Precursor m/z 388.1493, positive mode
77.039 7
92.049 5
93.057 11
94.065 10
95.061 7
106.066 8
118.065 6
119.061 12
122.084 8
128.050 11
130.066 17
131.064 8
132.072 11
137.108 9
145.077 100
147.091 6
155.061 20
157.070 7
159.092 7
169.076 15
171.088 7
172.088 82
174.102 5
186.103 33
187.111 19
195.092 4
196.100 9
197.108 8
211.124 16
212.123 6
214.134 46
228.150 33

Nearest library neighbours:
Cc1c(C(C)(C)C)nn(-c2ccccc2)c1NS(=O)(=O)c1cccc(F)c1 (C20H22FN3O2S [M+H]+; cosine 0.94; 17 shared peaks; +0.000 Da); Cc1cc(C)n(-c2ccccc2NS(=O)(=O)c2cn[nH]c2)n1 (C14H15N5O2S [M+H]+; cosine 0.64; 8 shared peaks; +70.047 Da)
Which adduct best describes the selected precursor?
[M+H]+
Candidate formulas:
C20H22FN3O2S (+0.9 ppm), C25H19F2NO (-3.7 ppm), C12H18F5N7O2 (-5.7 ppm), C18H26ClNO6 (-7.3 ppm), C17H23F6NS (-9.1 ppm); 110 CHNOPSFCl formulas within 10 ppm
Molecular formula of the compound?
C20H22FN3O2S
Determine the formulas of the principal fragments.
228.150 C14H18N3+, 214.134 C13H16N3+, 197.108 C13H13N2+, 196.100 C13H12N2+, 159.092 C10H11N2+, 155.061 C10H7N2+, 137.108 C8H13N2+, 77.039 C6H5+
What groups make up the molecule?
sulfonamide; benzene ring; pyrazole; aryl fluoride
In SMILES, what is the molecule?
Cc1c(C(C)(C)C)nn(-c2ccccc2)c1NS(=O)(=O)c1ccc(F)cc1
Instrument:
Bruker timsTOF Pro 2
Energy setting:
60 eV
Collision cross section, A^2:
188.8
